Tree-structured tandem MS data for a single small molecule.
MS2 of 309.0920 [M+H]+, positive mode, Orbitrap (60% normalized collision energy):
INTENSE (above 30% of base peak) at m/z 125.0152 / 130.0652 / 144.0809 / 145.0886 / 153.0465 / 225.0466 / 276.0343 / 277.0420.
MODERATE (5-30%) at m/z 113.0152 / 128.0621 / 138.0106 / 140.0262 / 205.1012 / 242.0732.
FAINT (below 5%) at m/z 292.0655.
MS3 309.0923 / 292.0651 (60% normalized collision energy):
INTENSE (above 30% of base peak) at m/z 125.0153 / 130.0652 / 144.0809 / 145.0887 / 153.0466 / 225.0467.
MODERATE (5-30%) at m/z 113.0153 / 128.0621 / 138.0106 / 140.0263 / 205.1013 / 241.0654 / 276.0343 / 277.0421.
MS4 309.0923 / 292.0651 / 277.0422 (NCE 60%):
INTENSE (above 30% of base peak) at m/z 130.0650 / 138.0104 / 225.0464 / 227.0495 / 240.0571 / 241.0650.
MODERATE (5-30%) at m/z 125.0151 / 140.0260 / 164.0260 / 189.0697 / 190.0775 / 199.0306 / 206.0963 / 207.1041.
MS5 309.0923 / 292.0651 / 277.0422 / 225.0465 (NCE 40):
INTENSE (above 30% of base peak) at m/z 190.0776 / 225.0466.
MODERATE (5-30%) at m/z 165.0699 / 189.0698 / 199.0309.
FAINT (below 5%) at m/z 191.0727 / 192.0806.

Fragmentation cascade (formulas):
C16H19Cl2N2+, minus H3N gives C16H16Cl2N+, minus CH3 gives C15H13Cl2N+
Neutral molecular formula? C16H18Cl2N2. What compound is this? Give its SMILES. CC(N)(c1ccc(Cl)cc1)C(C)(N)c1ccc(Cl)cc1.
